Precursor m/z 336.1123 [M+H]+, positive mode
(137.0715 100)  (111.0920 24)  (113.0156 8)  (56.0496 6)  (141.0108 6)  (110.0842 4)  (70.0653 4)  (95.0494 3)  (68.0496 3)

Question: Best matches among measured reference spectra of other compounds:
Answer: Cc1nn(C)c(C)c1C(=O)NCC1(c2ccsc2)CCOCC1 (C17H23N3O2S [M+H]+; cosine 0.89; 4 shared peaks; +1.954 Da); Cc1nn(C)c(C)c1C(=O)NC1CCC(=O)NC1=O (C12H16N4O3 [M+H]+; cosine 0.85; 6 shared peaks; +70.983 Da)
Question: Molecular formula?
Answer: C16H18ClN3O3
Question: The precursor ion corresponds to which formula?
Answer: C16H19ClN3O3+
Question: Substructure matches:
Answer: carboxylic acid, amide, benzene ring, pyrazole, aryl chloride
Question: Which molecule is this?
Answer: 3-(3-chlorophenyl)-3-[(1,3,5-trimethyl-1H-pyrazol-4-yl)formamido]propanoic acid
Question: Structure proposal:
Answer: Cc1nn(C)c(C)c1C(=O)NC(CC(=O)O)c1cccc(Cl)c1
Question: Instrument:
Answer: Orbitrap ID-X
Question: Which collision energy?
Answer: NCE 60
